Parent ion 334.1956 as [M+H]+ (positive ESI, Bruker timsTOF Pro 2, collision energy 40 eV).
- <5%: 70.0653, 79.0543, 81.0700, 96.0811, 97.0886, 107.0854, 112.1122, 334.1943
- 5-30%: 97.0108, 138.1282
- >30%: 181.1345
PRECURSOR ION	C18H28N3OS+
FORMULA	C18H27N3OS
SMILES	CN1C2CCCC1CC(NC(=O)N(Cc1cccs1)C1CC1)C2
